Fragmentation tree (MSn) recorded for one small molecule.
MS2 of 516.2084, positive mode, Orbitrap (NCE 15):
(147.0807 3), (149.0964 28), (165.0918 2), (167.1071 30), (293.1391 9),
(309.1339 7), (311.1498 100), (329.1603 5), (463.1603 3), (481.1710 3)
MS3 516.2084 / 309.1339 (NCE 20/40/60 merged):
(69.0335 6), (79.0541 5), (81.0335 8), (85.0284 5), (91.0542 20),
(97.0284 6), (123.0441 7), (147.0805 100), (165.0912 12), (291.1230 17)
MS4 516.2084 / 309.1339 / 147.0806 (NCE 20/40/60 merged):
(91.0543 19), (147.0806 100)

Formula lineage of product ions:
C23H34NO12+, minus C7H13NO6 gives C16H21O6+, minus C6H10O5 gives C10H11O+
By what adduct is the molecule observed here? [M+NH4]+
Which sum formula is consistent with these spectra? C23H30O12
Class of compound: Hydrolyzable tannins
Anyone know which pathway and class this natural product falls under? Shikimates and Phenylpropanoids / Phenolic acids (C6-C1) / Gallotannins
What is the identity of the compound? cypellocarpin A
Candidate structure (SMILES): CC(C)(O)C1CC=C(C(=O)OCC2OC(Oc3cc(C(=O)O)cc(O)c3O)C(O)C(O)C2O)CC1
